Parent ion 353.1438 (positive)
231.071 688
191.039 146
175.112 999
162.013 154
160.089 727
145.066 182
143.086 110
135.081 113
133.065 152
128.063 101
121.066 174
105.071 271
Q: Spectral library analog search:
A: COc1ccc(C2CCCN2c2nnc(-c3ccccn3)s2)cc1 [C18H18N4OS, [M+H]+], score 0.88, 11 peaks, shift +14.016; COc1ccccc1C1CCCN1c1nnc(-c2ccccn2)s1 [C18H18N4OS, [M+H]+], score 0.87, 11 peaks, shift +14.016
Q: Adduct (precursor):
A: [M+H]+
Q: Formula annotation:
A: C19H20N4OS
Q: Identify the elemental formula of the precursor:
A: C19H21N4OS+
Q: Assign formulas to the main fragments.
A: 231.071 C11H11N4S+; 191.039 C8H7N4S+; 175.112 C12H15O+; 162.013 C7H4N3S+; 145.066 C10H9O+; 133.065 C9H9O+; 121.066 C8H9O+; 105.071 C8H9+
Q: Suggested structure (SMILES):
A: COc1ccc(C2CCCN2c2nnc(-c3ccccn3)s2)cc1C
Q: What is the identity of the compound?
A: 2-{5-[2-(4-methoxy-3-methylphenyl)pyrrolidin-1-yl]-1,3,4-thiadiazol-2-yl}pyridine
Q: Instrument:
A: Bruker timsTOF Pro 2
Q: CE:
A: 40 eV
Q: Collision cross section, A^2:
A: 185.0
